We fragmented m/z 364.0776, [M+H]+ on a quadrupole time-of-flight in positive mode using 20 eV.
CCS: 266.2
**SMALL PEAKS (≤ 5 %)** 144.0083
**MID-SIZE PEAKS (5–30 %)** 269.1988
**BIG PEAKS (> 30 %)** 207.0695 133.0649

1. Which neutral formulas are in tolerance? C18H18ClNO3S (+2.0 ppm), C17H18NO4PS (+2.5 ppm), C13H10FN7O5 (-6.7 ppm), C21H14FNO2S (-7.2 ppm); 126 CHNOPSFCl formulas within 10 ppm
2. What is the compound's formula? C18H18ClNO3S
3. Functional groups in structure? amide; sulfone; benzene ring; aryl chloride
4. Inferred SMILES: Cc1cc(C)cc(C(=O)N(C)C2CS(=O)(=O)c3ccc(Cl)cc32)c1
5. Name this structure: N-(5-chloro-1,1-dioxo-2,3-dihydro-1lambda6-benzothiophen-3-yl)-N,3,5-trimethylbenzamide
